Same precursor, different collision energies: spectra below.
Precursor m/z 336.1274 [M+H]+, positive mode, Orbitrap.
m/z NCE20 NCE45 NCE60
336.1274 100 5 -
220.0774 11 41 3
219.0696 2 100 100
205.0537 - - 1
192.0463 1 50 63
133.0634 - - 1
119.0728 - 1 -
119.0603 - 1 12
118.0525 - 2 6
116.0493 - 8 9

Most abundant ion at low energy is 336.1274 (C18H18N5S+); at high energy it is 219.0696 (C10H11N4S+).
{"fragments": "220.0774 C10H12N4S+, 219.0696 C10H11N4S+, 192.0463 C8H8N4S+", "formula": "C18H17N5S", "smiles": "CCn1c(SCc2ccccc2C#N)nnc1-c1ccc(N)cc1"}
